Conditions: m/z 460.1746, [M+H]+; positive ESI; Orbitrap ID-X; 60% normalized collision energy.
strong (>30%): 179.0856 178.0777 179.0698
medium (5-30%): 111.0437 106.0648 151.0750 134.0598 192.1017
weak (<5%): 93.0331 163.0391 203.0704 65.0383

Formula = C27H25NO6
Smiles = CC1(C)Oc2ccc(CC(NC(=O)OCC3c4ccccc4-c4ccccc43)C(=O)O)cc2O1
Name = Fmoc-DOPA(acetonide)-OH
